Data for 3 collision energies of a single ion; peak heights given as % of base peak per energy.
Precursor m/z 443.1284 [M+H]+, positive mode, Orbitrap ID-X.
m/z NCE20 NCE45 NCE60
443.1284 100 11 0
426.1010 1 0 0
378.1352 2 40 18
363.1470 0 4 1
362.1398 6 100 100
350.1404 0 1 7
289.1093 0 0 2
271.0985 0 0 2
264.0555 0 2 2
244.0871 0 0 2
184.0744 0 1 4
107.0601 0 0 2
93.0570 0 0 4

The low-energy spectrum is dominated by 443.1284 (C23H19N6O2S+), the high-energy spectrum by 362.1398 (C23H16N5+).
Give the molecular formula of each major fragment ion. 362.1398 C23H16N5+. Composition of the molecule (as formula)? C23H18N6O2S. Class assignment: Diazines / Pyrimidines and pyrimidine derivatives. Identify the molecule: CDK2 inhibitor 73. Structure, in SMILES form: NS(=O)(=O)c1ccc(Nc2nc(-c3cccc(-c4ccccc4)c3)c3[nH]cnc3n2)cc1.
